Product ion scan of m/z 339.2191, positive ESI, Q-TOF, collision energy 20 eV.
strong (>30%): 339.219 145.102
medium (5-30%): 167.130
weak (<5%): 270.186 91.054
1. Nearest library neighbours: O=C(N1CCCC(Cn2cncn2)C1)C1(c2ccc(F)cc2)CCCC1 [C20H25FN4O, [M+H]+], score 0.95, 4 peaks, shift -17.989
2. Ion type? [M+H]+
3. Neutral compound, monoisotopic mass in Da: 338.2107
4. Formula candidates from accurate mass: C17H27FN4O2 (+0.1 ppm), C20H26N4O (+3.4 ppm), C17H36ClO2P (-6.9 ppm), C15H26F4N4 (+7.3 ppm); 24 CHNOPSFCl formulas within 10 ppm
5. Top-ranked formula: C20H26N4O
6. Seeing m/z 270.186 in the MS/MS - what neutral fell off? C2H3N3
7. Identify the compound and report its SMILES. O=C(N1CCCC(Cn2cncn2)C1)C1(c2ccccc2)CCCC1
